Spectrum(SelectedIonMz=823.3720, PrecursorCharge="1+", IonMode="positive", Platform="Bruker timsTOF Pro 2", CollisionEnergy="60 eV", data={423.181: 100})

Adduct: [2M+Na]+
Neutral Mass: 400.1911
Formula: C21H25FN4O3
Precursor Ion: C42H50F2N8NaO6+
